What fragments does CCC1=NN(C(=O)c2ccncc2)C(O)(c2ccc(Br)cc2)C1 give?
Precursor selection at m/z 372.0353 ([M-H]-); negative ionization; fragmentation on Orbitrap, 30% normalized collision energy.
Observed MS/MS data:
**Major** 121.040, 122.024, 196.959
**Moderate** 41.998, 78.918, 136.050, 174.054, 198.939, 326.028, 372.033
